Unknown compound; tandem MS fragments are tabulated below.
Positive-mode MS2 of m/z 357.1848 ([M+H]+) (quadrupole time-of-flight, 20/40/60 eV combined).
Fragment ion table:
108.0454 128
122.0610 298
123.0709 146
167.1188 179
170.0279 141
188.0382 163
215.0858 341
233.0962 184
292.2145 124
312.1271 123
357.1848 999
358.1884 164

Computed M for [M+H]+: 357.1848 - 1.0073 = 356.1775
57 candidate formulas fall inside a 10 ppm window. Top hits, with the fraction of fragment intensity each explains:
C15H22F2N6O2 +0.8 ppm, 78%
C17H28N2O4S +1.5 ppm, 92%
C10H25FN8O3S +5.9 ppm, 85%
In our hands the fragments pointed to C17H28N2O4S: +1.5 ppm, RDBE 5.
The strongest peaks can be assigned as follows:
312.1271 C15H22NO4S+, loss of dimethylamine or ethylamine (C2H7N)
292.2145 C17H28N2O2+, loss of HO2S
188.0382 C7H10NO3S+, loss of C10H19NO
170.0279 C7H8NO2S+, loss of C10H21NO2
167.1188 C9H15N2O+, loss of C8H14O3S
122.0610 C7H8NO+, loss of C10H21NO3S
108.0454 C6H6NO+, loss of C11H23NO3S
Spectrum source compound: CN(C)C(=O)C1CCS(=O)(=O)C12CN(C(=O)CC1CC(C)(C)C1)C2, C17H28N2O4S.
